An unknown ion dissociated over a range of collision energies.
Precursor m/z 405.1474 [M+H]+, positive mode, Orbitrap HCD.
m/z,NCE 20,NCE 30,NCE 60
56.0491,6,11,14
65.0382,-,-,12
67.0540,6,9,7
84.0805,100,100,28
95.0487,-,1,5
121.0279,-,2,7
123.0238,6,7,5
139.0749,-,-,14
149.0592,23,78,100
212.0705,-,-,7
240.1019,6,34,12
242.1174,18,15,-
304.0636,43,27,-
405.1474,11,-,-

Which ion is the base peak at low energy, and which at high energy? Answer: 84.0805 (C5H10N+) and 149.0592 (C9H9O2+), respectively.
- Peak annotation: 304.0636 C15H14NO4S+; 242.1174 C15H16NO2+; 240.1019 C15H14NO2+; 149.0592 C9H9O2+; 84.0805 C5H10N+; 65.0382 C5H5+; 56.0491 C3H6N+
- Chemical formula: C20H24N2O5S
- 2D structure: c1cc(S(=O)(=O)NCC2CCCO2)ccc1NC(=O)c1cccc(OCC)c1
